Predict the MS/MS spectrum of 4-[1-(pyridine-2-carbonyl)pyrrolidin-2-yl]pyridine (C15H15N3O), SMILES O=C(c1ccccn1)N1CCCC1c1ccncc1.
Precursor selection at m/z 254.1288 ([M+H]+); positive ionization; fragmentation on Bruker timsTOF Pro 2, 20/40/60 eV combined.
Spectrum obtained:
(148.1001,100), (254.1298,49), (93.0573,38), (147.0922,19), (175.0874,19), (80.0493,14), (78.0338,11), (79.0417,11), (105.0448,9), (147.0562,8), (106.0653,8), (119.0608,5), (132.0816,4), (120.0680,4), (106.0292,4), (226.0979,2)
Collision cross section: 160.0
